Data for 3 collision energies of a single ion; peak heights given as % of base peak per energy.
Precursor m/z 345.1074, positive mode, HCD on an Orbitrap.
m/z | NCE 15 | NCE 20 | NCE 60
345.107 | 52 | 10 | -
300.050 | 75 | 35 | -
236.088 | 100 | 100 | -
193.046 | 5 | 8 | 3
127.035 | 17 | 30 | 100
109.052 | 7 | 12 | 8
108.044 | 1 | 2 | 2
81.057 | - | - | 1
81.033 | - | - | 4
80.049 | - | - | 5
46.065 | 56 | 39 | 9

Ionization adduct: [M+H]+. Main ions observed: 300.050 C13H12F2NO3S+, 127.035 C7H5F2+, 109.052 C6H7NO+, 46.065 C2H8N+. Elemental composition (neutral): C15H18F2N2O3S. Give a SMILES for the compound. CN(C)C(CNS(=O)(=O)Cc1cc(F)ccc1F)c1ccco1.
